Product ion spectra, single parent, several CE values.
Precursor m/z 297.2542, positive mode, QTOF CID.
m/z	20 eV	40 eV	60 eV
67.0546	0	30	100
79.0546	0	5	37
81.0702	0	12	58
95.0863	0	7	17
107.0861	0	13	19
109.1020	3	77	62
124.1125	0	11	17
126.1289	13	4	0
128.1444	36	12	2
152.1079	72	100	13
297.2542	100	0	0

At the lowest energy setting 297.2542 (C17H33N2O2+) is the base peak; at the highest, 67.0546 (C5H7+) is.
1. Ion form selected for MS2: [M+H]+
2. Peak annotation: 152.1079 C9H14NO+; 128.1444 C8H18N+; 126.1289 C8H16N+; 124.1125 C8H14N+; 109.1020 C8H13+; 107.0861 C8H11+; 95.0863 C7H11+; 81.0702 C6H9+
3. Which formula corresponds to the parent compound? C17H32N2O2
4. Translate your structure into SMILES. C(C)(C)CC(CCO)CNC(=O)N1CCC2CCCCC21
